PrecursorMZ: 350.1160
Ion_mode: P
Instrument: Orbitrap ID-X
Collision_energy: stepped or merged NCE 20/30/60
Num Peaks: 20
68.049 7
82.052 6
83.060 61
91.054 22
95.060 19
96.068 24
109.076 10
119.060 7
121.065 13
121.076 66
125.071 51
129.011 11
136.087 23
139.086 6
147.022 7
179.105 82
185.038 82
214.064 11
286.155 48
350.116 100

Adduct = [M+H]+
Formula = C16H19N3O4S
Rdbe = 9
Smiles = Cc1ccccc1OCC(=O)N1CC(S(=O)(=O)c2nccn2C)C1
